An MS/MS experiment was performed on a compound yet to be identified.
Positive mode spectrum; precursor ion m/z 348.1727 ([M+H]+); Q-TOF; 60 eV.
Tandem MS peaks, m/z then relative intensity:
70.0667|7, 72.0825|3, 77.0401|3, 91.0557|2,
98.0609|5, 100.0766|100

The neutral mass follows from [M+H]+ as 348.1727 - 1.0073 = 347.1654 Da.
Accurate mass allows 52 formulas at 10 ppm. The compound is C18H22FN3O3 (+2.6 ppm, 9 rings plus double bonds).
Main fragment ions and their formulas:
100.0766 C5H10NO+, loss of C13H13FN2O2; methylene-morpholinium
98.0609 C5H8NO+, loss of C13H15FN2O2
72.0825 C4H10N+, loss of C14H13FN2O3
70.0667 C4H8N+, loss of C14H15FN2O3
Result: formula C18H22FN3O3, SMILES C1OCCN(Cc2nc(-c3ccccc3F)no2)C1C1CCCC1O
